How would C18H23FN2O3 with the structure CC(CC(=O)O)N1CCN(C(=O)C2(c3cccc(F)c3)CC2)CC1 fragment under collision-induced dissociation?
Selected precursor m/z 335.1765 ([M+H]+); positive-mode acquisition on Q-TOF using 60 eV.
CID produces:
115.0552:100 135.0614:60 133.0459:54 109.0455:49 83.0297:3 89.0387:2
Ion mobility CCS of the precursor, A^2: 176.9
